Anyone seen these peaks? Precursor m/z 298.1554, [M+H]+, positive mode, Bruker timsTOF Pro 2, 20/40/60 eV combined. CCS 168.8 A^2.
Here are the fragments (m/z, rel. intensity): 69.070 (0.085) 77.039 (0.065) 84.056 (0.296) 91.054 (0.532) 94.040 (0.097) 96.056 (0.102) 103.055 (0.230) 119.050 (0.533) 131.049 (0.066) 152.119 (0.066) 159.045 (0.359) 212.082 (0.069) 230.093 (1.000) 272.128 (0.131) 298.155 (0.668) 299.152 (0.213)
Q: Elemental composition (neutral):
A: C17H19N3O2
Q: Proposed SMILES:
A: O=C(Nc1ccnn1C(C)C1CC1)C1COc2ccccc21
